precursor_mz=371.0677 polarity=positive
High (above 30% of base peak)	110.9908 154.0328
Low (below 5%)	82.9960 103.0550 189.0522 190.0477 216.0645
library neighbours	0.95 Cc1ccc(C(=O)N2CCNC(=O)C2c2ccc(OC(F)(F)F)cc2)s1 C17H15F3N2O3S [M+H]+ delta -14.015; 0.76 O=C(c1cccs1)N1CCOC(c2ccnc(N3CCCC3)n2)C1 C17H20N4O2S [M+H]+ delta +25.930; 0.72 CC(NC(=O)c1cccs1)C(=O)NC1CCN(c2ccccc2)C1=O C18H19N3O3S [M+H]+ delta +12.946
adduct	[M+H]+
formula	C16H13F3N2O3S
smiles	O=C1NCCN(C(=O)c2cccs2)C1c1ccc(OC(F)(F)F)cc1
instrument	Bruker timsTOF Pro 2
collision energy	40 eV
ccs	181.0
